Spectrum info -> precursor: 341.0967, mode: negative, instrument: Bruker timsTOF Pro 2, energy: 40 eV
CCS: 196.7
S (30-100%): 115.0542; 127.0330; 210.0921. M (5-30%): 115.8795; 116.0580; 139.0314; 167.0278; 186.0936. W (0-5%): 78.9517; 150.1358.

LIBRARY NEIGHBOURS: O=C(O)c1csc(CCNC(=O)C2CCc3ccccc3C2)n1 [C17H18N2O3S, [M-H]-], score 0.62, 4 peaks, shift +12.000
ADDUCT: [M-H]-
CANDIDATE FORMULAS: C18H18N2O3S (+0.5 ppm), C15H22ClF3OS (+2.3 ppm), C12H23ClN2O5S (+6.9 ppm); 84 CHNOPSFCl formulas within 10 ppm
FORMULA: C18H18N2O3S
FRAGMENTS: 186.0936 C12H12NO-, 127.0330 C5H7N2S-, 115.0542 C9H7-
GROUPS: carboxylic acid, amide, benzene ring, thiazole
SMILES: O=C(O)c1csc(CCNC(=O)C2CC23CCc2ccccc23)n1
NAME: 2-[2-({2',3'-dihydrospiro[cyclopropane-1,1'-inden]-3-yl}formamido)ethyl]-1,3-thiazole-4-carboxylic acid
